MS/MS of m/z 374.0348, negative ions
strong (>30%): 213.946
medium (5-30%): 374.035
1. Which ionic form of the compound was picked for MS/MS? [M-H]-
2. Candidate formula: C19H15Cl2NO3
3. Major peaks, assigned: 213.946 C8H2Cl2NO2-
4. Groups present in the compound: lactam; ketone; alcohol; benzene ring; aryl chloride
5. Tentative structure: O=C(CC1(O)C(=O)Nc2c(Cl)ccc(Cl)c21)c1ccc(C2CC2)cc1
6. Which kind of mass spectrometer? Orbitrap ID-X
7. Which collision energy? 15% (normalized)
